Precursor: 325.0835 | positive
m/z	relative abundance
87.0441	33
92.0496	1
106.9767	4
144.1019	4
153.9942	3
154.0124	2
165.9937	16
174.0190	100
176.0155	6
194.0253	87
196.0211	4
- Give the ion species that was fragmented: [M+H]+
- Neutral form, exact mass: 324.0755
- Based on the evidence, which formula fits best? C12H15F3N2O3S
- Main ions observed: 144.1019 C7H14NO2+, 87.0441 C4H7O2+
- Deduced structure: CCC(NC(=O)C1COCCO1)c1nc(C(F)(F)F)cs1
- Substance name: N-{1-[4-(trifluoromethyl)-1,3-thiazol-2-yl]propyl}-1,4-dioxane-2-carboxamide
- Instrument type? Bruker timsTOF Pro 2
- Collision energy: 40 eV
- CCS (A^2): 166.3
